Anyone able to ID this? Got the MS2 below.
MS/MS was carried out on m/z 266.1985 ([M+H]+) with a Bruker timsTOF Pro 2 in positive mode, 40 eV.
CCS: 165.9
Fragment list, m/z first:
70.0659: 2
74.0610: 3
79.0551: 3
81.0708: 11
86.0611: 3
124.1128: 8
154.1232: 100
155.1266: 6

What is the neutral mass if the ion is [M+H]+? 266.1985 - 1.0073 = 265.1912 Da.
Within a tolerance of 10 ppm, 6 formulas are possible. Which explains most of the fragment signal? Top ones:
C10H24FN5O2 -0.7 ppm, 8%
C11H28N3O2P -2.6 ppm, 6%
C13H23N5O +3.6 ppm, 95%
C12H27NO5 +8.7 ppm, 2%
C10H27N5OS -9.1 ppm, 6%
Looks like C13H23N5O is the answer: fragments fit, +3.6 ppm, RDBE 5.
My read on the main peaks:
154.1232 C9H16NO+, loss of C4H8N4
124.1128 C8H14N+, loss of C5H10N4O
81.0708 C6H9+, loss of C7H15N5O
74.0610 C3H8NO+, loss of C10H16N4
The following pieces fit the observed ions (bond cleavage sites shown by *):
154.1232 *CN1CCOC2(CCCC2)C1
81.0708 *CC1(*)CCCC1
Taken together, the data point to CCCn1nnnc1CN1CCOC2(CCCC2)C1 (C13H23N5O).
Alternative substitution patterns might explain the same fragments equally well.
